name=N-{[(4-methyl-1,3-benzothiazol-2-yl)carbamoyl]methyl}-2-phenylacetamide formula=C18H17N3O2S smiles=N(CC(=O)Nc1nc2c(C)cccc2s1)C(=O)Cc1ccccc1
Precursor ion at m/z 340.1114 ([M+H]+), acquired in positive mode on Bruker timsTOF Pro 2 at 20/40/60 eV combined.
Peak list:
165.049:100 91.055:12 167.045:6 150.025:4 123.026:4 138.038:3 340.112:3 176.071:2 120.081:2 148.076:2
Ion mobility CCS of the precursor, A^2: 182.2
